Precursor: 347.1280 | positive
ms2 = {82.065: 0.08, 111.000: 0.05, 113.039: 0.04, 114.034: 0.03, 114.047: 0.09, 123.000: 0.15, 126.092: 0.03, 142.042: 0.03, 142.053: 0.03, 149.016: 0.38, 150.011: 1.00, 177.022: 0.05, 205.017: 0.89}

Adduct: [M+H]+. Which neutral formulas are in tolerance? C10H18F4N6OS (+2.4 ppm), C17H19ClN4O2 (+3.1 ppm), C10H21F3N6S2 (-4.0 ppm); 88 CHNOPSFCl formulas within 10 ppm. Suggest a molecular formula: C17H19ClN4O2. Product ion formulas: 205.017 C10H6ClN2O+; 111.000 C6H4Cl+; 82.065 C5H8N+. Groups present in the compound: amide, benzene ring, piperidine, pyrazole, aryl chloride. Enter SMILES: NC(=O)CC1CCN(C(=O)c2cc(-c3ccccc3Cl)[nH]n2)CC1. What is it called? 2-{1-[5-(2-chlorophenyl)-1H-pyrazole-3-carbonyl]piperidin-4-yl}acetamide. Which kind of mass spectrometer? Bruker timsTOF Pro 2. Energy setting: 60 eV. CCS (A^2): 184.8.
